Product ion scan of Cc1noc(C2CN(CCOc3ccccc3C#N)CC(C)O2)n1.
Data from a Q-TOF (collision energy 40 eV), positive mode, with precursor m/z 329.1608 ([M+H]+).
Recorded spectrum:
82.0655 32 C5H8N+
146.0611 71 C9H8NO+
175.0874 58 C10H11N2O+
189.1030 16 C11H13N2O+
215.1187 100 C13H15N2O+
217.1345 71 C13H17N2O+
227.1186 14 C14H15N2O+
245.1295 28 C14H17N2O2+
Ion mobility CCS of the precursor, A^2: 180.3
